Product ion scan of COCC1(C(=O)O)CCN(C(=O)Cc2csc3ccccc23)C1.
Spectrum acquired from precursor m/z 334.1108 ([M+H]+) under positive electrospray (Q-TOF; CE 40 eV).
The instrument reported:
big peaks (> 30 %): 147.0268 [C9H7S+], 110.0608 [C6H8NO+] | mid-size peaks (5–30 %): 160.0974 [C7H14NO3+], 142.0868 [C7H12NO2+], 113.0605 [C6H9O2+] | small peaks (≤ 5 %): 82.0661 [C5H8N+], 83.0504 [C5H7O+], 114.0920 [C6H12NO+]
Collision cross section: 178.3
